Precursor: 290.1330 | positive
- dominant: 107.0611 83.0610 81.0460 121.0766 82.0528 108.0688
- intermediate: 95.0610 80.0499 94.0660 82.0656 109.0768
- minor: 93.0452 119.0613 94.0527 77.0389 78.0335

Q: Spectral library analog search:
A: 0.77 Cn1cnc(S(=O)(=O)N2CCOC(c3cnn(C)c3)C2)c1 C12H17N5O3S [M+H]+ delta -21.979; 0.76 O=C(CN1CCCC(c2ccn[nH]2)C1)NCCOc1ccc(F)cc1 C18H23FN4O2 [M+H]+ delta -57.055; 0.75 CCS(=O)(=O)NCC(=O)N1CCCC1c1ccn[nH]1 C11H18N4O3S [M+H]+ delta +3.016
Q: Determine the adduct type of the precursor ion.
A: [M+H]+
Q: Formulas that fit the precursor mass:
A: C7H21ClFN7S (+1.9 ppm), C15H19N3OS (+2.9 ppm), C14H21ClFNO2 (+4.3 ppm), C8H16FN9S (+8.2 ppm), C12H23N3OS2 (-8.8 ppm); 27 CHNOPSFCl formulas within 10 ppm
Q: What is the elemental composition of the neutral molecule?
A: C15H19N3OS
Q: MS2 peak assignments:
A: 121.0766 C7H9N2+, 107.0611 C6H7N2+, 83.0610 C4H7N2+, 82.0528 C4H6N2+, 81.0460 C4H5N2+
Q: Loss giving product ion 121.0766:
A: C8H11NOS
Q: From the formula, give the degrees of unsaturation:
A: 8
Q: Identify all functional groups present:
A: tertiary amine, benzene ring, pyrazole
Q: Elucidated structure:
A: Cc1cnn(C2CN(CCS(=O)c3ccccc3)C2)c1
Q: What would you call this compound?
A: 1-{1-[2-(benzenesulfinyl)ethyl]azetidin-3-yl}-4-methyl-1H-pyrazole
Q: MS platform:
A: Bruker timsTOF Pro 2
Q: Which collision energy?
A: 60 eV
Q: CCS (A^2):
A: 167.3
